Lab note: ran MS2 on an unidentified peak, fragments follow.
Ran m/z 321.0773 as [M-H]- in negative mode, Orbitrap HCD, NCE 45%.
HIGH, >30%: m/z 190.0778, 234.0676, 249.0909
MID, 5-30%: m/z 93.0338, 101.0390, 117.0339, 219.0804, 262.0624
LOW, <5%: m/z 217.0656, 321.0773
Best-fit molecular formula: C19H14O5. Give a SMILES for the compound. COC(=O)C(=C1OC(=O)C(c2ccccc2)=C1O)c1ccccc1. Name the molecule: vulpinic acid. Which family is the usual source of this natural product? Parmeliaceae.
